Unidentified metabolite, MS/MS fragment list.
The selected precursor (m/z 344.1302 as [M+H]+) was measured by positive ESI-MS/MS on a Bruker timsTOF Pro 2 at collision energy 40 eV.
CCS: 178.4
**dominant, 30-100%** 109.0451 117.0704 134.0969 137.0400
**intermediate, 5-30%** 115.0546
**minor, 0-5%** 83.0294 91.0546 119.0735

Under [M+H]+, neutral M equals 344.1302 - 1.0073 = 343.1229 Da.
Within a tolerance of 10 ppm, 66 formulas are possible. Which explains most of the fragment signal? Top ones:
C16H19F2NO5 -0.6 ppm, 100%
C12H18FN7O2S +0.7 ppm, 100%
C20H14FN5 -1.2 ppm, 100%
C19H18FNO4 +2.7 ppm, 100%
C17H15F2N5O -4.5 ppm, 100%
Coverage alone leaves C19H18FNO4 and C20H14FN5 tied. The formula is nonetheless C19H18FNO4 (+2.7 ppm, RDBE 11).
Fragment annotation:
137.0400 C8H6FO+, loss of C11H13NO3
134.0969 C9H12N+, loss of C10H7FO4
117.0704 C9H9+, loss of C10H10FNO4
115.0546 C9H7+, loss of C10H12FNO4
109.0451 C7H6F+, loss of C12H13NO4; fluorobenzyl
91.0546 C7H7+, loss of C12H12FNO4; benzyl/tropylium
Formula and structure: C19H18FNO4; CC(CNC(=O)C1Cc2cc(F)ccc2O1)(C(=O)O)c1ccccc1
